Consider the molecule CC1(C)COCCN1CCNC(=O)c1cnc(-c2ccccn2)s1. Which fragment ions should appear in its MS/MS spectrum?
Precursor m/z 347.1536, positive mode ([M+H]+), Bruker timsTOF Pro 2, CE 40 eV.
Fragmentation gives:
161.0174/162|189.0123/464|232.0547/999
CCS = 184.5
